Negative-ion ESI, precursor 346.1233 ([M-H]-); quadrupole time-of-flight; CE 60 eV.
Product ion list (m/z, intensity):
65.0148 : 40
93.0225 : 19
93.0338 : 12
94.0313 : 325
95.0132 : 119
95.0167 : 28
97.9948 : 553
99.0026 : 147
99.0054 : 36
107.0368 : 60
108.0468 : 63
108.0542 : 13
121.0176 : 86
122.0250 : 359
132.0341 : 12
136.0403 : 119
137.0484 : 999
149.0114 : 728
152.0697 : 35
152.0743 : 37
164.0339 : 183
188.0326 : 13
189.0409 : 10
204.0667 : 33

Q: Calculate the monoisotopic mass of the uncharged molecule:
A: 347.1304
Q: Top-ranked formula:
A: C17H21N3O3S
Q: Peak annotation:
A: 164.0339 C8H6NO3-; 152.0697 C8H10NO2-; 137.0484 C7H7NO2-; 136.0403 C7H6NO2-; 108.0468 C6H6NO-; 107.0368 C6H5NO-; 99.0026 C3H3N2S-; 97.9948 C3H2N2S-
Q: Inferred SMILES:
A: COc1cc(NC(=O)C2CCN(c3nccs3)CC2)cc(OC)c1
Q: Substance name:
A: N-(3,5-dimethoxyphenyl)-1-(1,3-thiazol-2-yl)piperidine-4-carboxamide
